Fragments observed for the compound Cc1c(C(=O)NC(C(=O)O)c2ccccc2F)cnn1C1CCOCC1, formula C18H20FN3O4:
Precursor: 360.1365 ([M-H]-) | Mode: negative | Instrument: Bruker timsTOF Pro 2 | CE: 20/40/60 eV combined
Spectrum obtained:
# intense
316.1464 [C17H19FN3O2-]
# moderate
81.0464	102.0357	106.0401 [C5H4N3-]	132.0555 [C7H6N3-]	135.0936	165.1047	190.0980 [C10H12N3O-]	193.0983 [C10H13N2O2-]	296.1392 [C17H18N3O2-]
# faint
95.0303 [C6H4F-]	107.0618 [C6H7N2-]
